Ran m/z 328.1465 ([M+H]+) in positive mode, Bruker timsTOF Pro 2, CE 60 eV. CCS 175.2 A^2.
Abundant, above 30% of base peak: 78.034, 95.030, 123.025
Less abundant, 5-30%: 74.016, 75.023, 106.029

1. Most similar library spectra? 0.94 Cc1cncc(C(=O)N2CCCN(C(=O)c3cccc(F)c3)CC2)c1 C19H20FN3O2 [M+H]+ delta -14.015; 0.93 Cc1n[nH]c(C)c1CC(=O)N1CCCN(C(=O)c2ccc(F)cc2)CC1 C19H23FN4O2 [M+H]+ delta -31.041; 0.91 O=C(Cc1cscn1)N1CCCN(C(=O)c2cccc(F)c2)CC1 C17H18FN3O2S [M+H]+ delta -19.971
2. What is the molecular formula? C18H18FN3O2
3. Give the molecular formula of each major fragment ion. 123.025 C7H4FO+; 106.029 C6H4NO+; 95.030 C6H4F+; 78.034 C5H4N+; 75.023 C6H3+
4. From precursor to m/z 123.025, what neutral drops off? C11H15N3O
5. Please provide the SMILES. O=C(NC1CCN(C(=O)c2ccccn2)CC1)c1ccc(F)cc1
6. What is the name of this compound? 4-fluoro-N-[1-(pyridine-2-carbonyl)piperidin-4-yl]benzamide
